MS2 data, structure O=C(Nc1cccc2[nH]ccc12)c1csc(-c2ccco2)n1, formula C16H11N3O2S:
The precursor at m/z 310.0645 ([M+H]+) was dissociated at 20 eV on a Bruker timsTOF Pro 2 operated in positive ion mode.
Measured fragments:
```text
• 177.9966 = 100 C8H4NO2S+
• 179.9933 = 6
• 292.0544 = 22 C16H10N3OS+
• 310.0652 = 64 C16H12N3O2S+
```
CCS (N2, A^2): 169.6
